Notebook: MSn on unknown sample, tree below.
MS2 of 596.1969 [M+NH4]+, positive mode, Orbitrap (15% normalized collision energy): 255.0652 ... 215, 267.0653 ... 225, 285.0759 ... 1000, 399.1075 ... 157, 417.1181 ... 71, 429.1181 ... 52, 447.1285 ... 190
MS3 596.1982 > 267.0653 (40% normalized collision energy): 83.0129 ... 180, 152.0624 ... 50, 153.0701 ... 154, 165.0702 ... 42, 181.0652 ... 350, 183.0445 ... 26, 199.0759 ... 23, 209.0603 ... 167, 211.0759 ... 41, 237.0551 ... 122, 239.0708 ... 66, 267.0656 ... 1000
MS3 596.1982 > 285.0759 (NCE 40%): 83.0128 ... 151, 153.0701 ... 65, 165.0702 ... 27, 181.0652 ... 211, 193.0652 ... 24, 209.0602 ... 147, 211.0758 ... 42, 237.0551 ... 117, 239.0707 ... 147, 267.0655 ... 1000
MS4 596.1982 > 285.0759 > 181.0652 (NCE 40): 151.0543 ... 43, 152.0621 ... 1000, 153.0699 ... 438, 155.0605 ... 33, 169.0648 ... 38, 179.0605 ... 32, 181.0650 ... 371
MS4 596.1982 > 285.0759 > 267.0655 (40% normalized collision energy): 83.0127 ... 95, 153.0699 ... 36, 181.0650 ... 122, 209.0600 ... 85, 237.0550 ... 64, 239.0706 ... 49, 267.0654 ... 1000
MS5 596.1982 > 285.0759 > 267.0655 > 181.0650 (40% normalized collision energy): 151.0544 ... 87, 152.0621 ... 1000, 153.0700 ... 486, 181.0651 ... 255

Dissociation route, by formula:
C27H34NO14+ -(C11H23NO10)-> C16H11O4+
C27H34NO14+ -(C11H21NO9)-> C16H13O5+ -(H2O)-> C16H11O4+
Formula:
C27H30O14
Translate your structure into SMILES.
COc1c(CO)c(OC2OC(COC3OCC(O)C(O)C3O)C(O)C(O)C2O)cc2c1C(=O)c1ccccc1C2=O
What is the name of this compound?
damnacanthol-3-O-beta-primeveroside
Most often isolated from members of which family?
Rubiaceae
